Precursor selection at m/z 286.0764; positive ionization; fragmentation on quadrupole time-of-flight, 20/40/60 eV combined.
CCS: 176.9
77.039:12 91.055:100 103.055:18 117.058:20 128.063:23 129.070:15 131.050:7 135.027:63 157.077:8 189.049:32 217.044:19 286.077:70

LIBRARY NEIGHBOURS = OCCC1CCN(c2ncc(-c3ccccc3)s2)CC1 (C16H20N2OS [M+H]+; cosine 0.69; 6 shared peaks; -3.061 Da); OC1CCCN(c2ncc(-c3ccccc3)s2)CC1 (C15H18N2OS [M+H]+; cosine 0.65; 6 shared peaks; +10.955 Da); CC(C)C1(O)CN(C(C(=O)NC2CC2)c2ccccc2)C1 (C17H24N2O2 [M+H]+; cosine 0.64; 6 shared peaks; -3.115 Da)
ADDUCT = [M+H-CH3OH]+
NEUTRAL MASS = 317.0946
FORMULA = C14H15N5O2S
FRAGMENTS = 217.044 C11H9N2OS+; 189.049 C10H9N2S+; 135.027 C8H7S+; 103.055 C8H7+; 91.055 C7H7+
GROUPS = methoxy, thioether, benzene ring
SMILES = COC(CSc1nnc(Cn2cncn2)o1)c1ccccc1
